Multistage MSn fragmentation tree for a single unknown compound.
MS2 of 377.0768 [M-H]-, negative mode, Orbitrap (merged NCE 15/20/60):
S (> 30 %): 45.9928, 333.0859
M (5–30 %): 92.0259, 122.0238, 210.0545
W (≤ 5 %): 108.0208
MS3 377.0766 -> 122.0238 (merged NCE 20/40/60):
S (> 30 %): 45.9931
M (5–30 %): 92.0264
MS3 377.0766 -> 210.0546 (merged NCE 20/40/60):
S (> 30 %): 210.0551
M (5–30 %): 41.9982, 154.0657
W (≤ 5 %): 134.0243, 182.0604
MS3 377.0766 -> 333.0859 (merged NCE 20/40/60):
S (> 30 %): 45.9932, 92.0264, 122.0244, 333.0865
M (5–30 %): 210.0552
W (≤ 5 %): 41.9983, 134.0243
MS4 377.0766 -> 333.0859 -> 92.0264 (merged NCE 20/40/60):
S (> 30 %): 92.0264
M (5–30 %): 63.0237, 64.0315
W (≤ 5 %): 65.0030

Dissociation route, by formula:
C20H13N2O6- -(C14H9NO4)-> C6H4NO2-
C20H13N2O6- -(C7H5NO4)-> C13H8NO2-
C20H13N2O6- -(CO2)-> C19H13N2O4- -(C13H9N2O3)-> C6H4O-
So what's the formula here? C20H14N2O6
How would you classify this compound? Benzene and substituted derivatives / Anilides
Best-matching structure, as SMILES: O=C(Nc1ccc(Oc2ccccc2)cc1)c1cccc([N+](=O)[O-])c1C(=O)O
